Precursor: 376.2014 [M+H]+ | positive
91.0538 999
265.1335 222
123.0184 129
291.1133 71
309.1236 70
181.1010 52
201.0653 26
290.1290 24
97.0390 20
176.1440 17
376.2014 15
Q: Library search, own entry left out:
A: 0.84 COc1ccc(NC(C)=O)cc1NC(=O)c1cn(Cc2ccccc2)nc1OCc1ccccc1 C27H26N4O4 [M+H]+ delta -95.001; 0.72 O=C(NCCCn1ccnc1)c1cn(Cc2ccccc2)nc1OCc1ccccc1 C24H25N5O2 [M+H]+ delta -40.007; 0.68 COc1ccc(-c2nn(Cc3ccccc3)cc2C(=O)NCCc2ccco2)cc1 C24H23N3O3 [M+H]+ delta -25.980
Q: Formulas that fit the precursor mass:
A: C23H25N3O2 (-1.5 ppm), C15H27ClFN7O (-2.2 ppm), C16H30F4NO2P (-2.4 ppm), C16H25N9S (-3.3 ppm); 28 CHNOPSFCl formulas within 5 ppm
Q: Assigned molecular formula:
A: C23H25N3O2
Q: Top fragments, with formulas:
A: 291.1133 C18H15N2O2+; 265.1335 C17H17N2O+; 91.0538 C7H7+
Q: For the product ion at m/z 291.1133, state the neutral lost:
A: C5H11N
Q: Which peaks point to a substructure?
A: 91.0538 = benzyl/tropylium
Q: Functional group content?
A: amide, benzene ring, pyrazole
Q: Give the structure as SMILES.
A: O=C(NC1CCCC1)c1cn(Cc2ccccc2)nc1OCc1ccccc1
Q: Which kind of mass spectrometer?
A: Orbitrap ID-X
Q: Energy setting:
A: 30% (normalized)
